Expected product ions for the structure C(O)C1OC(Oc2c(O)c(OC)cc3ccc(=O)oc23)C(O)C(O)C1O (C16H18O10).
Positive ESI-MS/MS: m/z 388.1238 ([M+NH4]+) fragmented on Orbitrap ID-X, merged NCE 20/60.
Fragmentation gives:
over 30%: m/z 209.0448 [C10H9O5+]
5 to 30%: m/z 45.0336 [C2H5O+],89.0595 [C4H9O2+],133.0857,149.0237 [C8H5O3+],153.0550,163.0394 [C9H7O3+],194.0215 [C9H6O5+]
up to 5%: m/z 107.0493,135.0444 [C8H7O2+],177.1123,181.0502 [C9H9O4+]
